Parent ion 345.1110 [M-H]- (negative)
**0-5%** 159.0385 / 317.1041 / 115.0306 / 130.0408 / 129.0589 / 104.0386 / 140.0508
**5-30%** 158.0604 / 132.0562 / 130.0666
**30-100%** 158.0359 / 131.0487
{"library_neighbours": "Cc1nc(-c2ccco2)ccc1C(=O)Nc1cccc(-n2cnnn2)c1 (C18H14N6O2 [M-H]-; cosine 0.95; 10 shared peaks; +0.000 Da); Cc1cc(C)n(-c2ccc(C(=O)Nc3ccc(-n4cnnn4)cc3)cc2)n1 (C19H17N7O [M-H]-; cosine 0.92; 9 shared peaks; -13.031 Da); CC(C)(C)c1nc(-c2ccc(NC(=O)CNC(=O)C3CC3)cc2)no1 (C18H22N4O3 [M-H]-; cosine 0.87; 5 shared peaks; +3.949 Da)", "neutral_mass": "346.1178", "formula": "C18H14N6O2", "precursor_ion": "C18H13N6O2-", "smiles": "Cc1nc(-c2ccco2)ccc1C(=O)Nc1ccc(-n2cnnn2)cc1", "instrument": "Bruker timsTOF Pro 2", "collision_energy": "40 eV", "ccs": "188.2"}
